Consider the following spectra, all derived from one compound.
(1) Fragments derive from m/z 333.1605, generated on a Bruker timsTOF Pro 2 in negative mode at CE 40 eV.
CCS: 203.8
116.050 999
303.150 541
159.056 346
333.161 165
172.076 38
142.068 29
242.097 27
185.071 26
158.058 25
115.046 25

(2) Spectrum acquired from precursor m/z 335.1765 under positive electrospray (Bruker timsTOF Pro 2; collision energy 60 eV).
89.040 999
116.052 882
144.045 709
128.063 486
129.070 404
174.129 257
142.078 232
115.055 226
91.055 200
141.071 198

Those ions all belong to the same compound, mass 334.1678 from 333.1605 as [M-H]-, 334.1692 from 335.1765 as [M+H]+.
- MolecularFormula: C21H22N2O2
- Can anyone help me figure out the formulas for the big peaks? from the [M+H]+ precursor, 144.045 C9H6NO+; 129.070 C10H9+; 128.063 C10H8+; 116.052 C8H6N+; 89.040 C7H5+
- Structure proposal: O=C(c1cc2ccccc2[nH]1)N1CCC(c2ccccc2CO)CC1
